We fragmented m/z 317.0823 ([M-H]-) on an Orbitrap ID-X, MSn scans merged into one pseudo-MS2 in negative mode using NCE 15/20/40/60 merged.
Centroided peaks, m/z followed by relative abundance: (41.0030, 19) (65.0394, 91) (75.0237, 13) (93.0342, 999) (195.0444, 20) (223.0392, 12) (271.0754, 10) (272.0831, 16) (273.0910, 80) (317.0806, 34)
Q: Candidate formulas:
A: C20H14O4 (+1.2 ppm), C18H16F2OS (+1.8 ppm), C14H20Cl2N2O2 (-1.9 ppm), C13H11F5N4 (-2.5 ppm), C10H21ClFN2O4P (-4.9 ppm); 34 CHNOPSFCl formulas within 5 ppm
Q: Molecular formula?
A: C20H14O4
Q: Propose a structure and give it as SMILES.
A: O=C1OC(c2ccc(O)cc2)(c2ccc(O)cc2)c2ccccc21
Q: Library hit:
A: phenolphthalein
